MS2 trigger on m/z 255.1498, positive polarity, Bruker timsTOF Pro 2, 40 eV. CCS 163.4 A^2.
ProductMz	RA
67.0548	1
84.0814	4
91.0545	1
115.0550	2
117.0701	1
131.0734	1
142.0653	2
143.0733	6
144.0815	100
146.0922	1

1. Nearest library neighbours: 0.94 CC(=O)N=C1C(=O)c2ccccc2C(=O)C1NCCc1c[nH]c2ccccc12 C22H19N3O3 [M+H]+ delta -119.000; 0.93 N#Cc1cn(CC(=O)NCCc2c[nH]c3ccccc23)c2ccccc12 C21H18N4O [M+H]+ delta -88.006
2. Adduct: [M+H-CH3OH]+
3. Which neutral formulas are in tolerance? C8H24FN6O2P (+1.7 ppm), C17H22N2O2 (+2.1 ppm), C10H19FN8O (+7.5 ppm), C14H26N2O2S (-9.6 ppm); 16 CHNOPSFCl formulas within 10 ppm
4. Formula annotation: C17H22N2O2
5. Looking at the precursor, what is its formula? C16H19N2O+
6. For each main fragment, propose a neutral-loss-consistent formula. 144.0815 C10H10N+; 143.0733 C10H9N+; 84.0814 C5H10N+
7. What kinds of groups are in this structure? amide; methoxy; benzene ring; indole
8. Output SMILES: COC1(CNC(=O)Cc2c[nH]c3cc(C)ccc23)CCC1
